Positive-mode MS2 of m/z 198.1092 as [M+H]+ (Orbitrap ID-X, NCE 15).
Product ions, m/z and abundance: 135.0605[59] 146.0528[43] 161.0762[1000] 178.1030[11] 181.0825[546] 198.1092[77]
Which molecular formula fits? C11H13F2N. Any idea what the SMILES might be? NCC(=CF)CCc1ccc(F)cc1. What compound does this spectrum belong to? Mofegiline.
